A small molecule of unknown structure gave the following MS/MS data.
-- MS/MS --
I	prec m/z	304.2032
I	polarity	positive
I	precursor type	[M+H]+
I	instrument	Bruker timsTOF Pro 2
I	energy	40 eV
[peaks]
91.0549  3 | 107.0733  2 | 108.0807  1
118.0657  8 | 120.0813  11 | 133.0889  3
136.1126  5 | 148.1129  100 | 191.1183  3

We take [M+H]+, so the intact neutral weighs 304.2032 - 1.0073 = 303.1959 Da.
Of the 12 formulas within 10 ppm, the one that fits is C17H25N3O2 (+4.1 ppm, RDBE 7).
With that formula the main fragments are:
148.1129 C10H14N+, loss of C7H12N2O2
136.1126 C9H14N+, loss of C8H12N2O2
133.0889 C9H11N+, loss of C8H15N2O2
120.0813 C8H10N+, loss of C9H16N2O2
118.0657 C8H8N+, loss of C9H18N2O2
Substructures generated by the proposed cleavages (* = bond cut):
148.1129 *Cc1ccccc1N(C)CC
136.1126 *c1ccccc1N(C)CC
133.0889 *c1ccccc1N(C)CC
Pretty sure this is 1-({2-[ethyl(methyl)amino]phenyl}methyl)-3-{7-oxabicyclo[2.2.1]heptan-2-yl}urea, C17H25N3O2, SMILES CCN(C)c1ccccc1CNC(=O)NC1CC2CCC1O2.
